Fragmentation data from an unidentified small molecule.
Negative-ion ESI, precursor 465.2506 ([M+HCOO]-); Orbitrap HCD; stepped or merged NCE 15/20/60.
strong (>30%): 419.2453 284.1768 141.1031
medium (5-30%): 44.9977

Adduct [M+HCOO]- -> M = 465.2506 - 44.9982 = 420.2524 Da
Got 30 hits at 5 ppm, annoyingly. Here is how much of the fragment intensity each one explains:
C25H32N4O2 -0.3 ppm, 100%
C15H30F2N10O2 +0.6 ppm, 100%
C22H36ClF3N2 +1.2 ppm, 100%
C20H33ClN8 +1.7 ppm, 100%
C18H32N10S -1.9 ppm, 100%
Same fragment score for C25H32N4O2 and C20H33ClN8; reported formula C25H32N4O2 (error -0.3 ppm, RDBE 12).
Main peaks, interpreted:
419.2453 C25H31N4O2-, loss of formic acid from the adduct (CH2O2)
284.1768 C17H22N3O-, loss of C9H11NO3
141.1031 C7H13N2O-, loss of C19H20N2O3
Bond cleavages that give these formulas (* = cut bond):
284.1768 *N1CCC(CC(=O)NCCc2c[nH]c3ccccc23)CC1
141.1031 *NC(=O)CC1CCN(*)CC1
The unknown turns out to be N-[2-(1H-indol-3-yl)ethyl]-2-[1-(3,4,5-trimethyl-1H-pyrrole-2-carbonyl)piperidin-4-yl]acetamide; its formula is C25H32N4O2 and its SMILES is c1(CCNC(=O)CC2CCN(C(=O)c3[nH]c(C)c(C)c3C)CC2)c[nH]c2ccccc12.
